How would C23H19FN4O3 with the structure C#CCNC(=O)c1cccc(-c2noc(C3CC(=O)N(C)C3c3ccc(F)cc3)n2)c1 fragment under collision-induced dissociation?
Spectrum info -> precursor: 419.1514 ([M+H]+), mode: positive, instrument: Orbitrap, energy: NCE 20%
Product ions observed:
382.120  999
135.060  134
220.077  123
137.071  96
143.117  60
